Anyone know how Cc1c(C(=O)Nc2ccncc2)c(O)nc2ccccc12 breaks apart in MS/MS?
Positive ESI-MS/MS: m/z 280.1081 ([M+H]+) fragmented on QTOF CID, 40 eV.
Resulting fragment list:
95.061:44 96.045:3 103.055:5 115.055:3 130.065:59 142.065:2 158.061:3 186.055:100
Collision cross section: 164.4
